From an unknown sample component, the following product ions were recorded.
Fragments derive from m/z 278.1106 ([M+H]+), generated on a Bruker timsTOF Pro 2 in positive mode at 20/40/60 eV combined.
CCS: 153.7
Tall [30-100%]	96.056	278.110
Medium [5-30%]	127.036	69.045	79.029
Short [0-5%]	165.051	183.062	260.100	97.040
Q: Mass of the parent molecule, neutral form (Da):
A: 277.1027
Q: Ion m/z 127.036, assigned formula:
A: C7H5F2+
Q: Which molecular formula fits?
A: C14H13F2N3O
Q: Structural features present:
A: amide; benzene ring; aryl fluoride
Q: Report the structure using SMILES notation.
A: O=C(CCCc1ccc(F)c(F)c1)Nc1cnccn1
